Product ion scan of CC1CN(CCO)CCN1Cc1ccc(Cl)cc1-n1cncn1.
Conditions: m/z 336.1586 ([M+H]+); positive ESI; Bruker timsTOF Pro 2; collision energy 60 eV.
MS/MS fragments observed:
88.077 = 4 "C4H10NO+", 98.084 = 3 "C5H10N2+", 101.039 = 6, 102.047 = 7, 103.043 = 15 "C7H5N+", 113.108 = 3 "C6H13N2+", 129.046 = 3, 129.059 = 4 "C9H7N+", 130.053 = 11, 157.064 = 100, 165.022 = 9, 192.033 = 9 "C9H7ClN3+"
CCS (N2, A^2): 178.2
